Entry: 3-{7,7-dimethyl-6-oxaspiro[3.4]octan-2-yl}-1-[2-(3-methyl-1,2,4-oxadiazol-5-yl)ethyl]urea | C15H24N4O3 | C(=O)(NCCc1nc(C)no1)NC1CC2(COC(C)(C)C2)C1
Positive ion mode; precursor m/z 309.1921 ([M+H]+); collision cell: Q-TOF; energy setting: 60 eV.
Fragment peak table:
# large, over 30%
99.0557 [C4H7N2O+]
# medium, 5 to 30%
77.0390 [C6H5+] 79.0549 [C6H7+] 91.0547 [C7H7+] 111.0562 [C5H7N2O+]
# small, up to 5%
83.0248 [C3H3N2O+] 93.0702 [C7H9+]
Ion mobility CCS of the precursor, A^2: 182.8
